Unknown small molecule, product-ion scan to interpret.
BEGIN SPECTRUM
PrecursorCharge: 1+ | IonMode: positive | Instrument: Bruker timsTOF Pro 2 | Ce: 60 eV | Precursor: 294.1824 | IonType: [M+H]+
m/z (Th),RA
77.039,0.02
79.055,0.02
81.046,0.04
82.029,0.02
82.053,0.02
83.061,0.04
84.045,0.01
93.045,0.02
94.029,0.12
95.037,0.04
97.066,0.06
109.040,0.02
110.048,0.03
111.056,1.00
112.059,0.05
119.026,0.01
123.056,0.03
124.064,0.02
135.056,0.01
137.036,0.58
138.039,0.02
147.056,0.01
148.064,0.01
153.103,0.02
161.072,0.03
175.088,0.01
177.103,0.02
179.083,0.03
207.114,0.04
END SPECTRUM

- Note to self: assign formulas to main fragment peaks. 137.036 C6H5N2O2+; 111.056 C5H7N2O+; 94.029 C5H4NO+
- Which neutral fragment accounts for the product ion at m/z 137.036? C9H19NO
- Elemental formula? C15H23N3O3
- Number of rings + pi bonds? 6
- Output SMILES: CCCOc1cncc(NC(=O)C(N)C2CCOCC2)c1
